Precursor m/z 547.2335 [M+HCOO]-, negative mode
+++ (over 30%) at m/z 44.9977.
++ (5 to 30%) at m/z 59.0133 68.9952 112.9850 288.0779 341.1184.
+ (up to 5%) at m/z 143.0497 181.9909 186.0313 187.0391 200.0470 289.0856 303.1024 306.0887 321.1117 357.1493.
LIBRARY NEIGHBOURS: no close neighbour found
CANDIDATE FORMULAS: C23H42Cl2F2N2OS (-2.0 ppm), C28H35FO7 (-2.8 ppm), C21H35FN6O5S (-4.1 ppm), C29H39FO2S2 (-4.5 ppm); 128 CHNOPSFCl formulas within 5 ppm
FORMULA: C28H35FO7
FRAGMENTS: 59.0133 C2H3O2-; 44.9977 CHO2-
DIAGNOSTIC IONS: 59.0133 = acetate or sugar cross-ring ion
SMILES: CC(=O)OCC(=O)C12OC3(CCCC3)OC1CC1C3CCC4=CC(=O)C=CC4(C)C3(F)C(O)CC12C
NAME: amcinonide
INSTRUMENT: Orbitrap ID-X
COLLISION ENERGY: NCE 60%
